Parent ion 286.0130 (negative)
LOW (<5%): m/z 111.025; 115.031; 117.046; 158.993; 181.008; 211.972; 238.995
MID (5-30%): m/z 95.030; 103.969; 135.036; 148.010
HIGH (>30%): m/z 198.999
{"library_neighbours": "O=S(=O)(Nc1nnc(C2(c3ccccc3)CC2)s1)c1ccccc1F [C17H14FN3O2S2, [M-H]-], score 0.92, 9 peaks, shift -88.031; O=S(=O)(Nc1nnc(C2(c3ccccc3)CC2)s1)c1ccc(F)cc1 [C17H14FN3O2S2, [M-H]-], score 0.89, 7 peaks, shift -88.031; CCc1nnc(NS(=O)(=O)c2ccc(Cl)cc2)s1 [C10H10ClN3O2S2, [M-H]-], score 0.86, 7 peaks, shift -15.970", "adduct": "[M-H]-", "neutral_mass": "287.0198", "formula": "C10H10FN3O2S2", "fragments": "95.030 C6H4F-", "rdbe": "7", "smiles": "CCc1nnc(NS(=O)(=O)c2ccccc2F)s1", "name": "N-(5-ethyl-1,3,4-thiadiazol-2-yl)-2-fluorobenzene-1-sulfonamide", "instrument": "Bruker timsTOF Pro 2", "collision_energy": "40 eV", "ccs": "158.9"}
